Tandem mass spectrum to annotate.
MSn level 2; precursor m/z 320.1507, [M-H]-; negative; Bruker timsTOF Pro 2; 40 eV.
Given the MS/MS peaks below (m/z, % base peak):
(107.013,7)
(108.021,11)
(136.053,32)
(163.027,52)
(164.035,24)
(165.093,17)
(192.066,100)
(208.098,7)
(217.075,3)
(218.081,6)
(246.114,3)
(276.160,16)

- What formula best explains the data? C17H23NO5
- What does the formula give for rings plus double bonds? 7
- Name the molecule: 1-(3,4-diethoxybenzoyl)-3-methylpyrrolidine-3-carboxylic acid
- SMILES: CCOc1ccc(C(=O)N2CCC(C)(C(=O)O)C2)cc1OCC
